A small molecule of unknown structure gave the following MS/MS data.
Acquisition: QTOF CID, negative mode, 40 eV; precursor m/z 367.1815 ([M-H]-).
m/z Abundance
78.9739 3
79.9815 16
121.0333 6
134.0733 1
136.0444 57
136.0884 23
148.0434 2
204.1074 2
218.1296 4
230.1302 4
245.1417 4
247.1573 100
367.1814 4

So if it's [M-H]-, the molecule itself is 367.1815 + 1.0073 = 368.1888 Da.
How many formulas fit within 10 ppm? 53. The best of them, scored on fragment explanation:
C17H26ClFN6 -1.0 ppm, 100%
C17H28N4O3S +1.5 ppm, 100%
C16H33ClN2O3S -3.4 ppm, 100%
C11H29N8O2PS +4.3 ppm, 100%
C10H25FN10O2S +5.7 ppm, 100%
No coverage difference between C17H28N4O3S and C17H26ClFN6 was observed; formula = C17H28N4O3S (+1.5 ppm, RDBE 6).
Assigned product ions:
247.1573 C13H19N4O-, loss of C4H8O2S
136.0884 C7H10N3-, loss of C10H17NO3S
136.0444 C4H10NO2S-, loss of C13H17N3O
121.0333 C4H9O2S-, loss of C13H18N4O
79.9815 H2NO2S-, loss of C17H25N3O
Bond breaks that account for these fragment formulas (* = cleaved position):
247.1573 *N1CCC(C(=O)Nc2c3c(nn2C)CCC3)CC1
136.0884 *Nc1c2c(nn1C)CCC2
136.0444 *N(*)S(=O)(=O)CCCC
121.0333 *S(=O)(=O)CCCC
The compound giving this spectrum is 1-(butane-1-sulfonyl)-N-{2-methyl-2H,4H,5H,6H-cyclopenta[c]pyrazol-3-yl}piperidine-4-carboxamide, C17H28N4O3S, SMILES CCCCS(=O)(=O)N1CCC(C(=O)Nc2c3c(nn2C)CCC3)CC1.
